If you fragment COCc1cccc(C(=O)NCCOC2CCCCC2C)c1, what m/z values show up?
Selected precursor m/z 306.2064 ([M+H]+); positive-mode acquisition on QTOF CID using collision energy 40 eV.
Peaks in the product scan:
above 30% of base peak: 149.0605 [C9H9O2+]. 5-30%: 121.0655 [C8H9O+],89.0390 [C7H5+],192.1027 [C11H14NO2+],119.0502 [C8H7O+]. below 5%: 91.0548 [C7H7+],97.1017 [C7H13+].
CCS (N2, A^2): 180.8
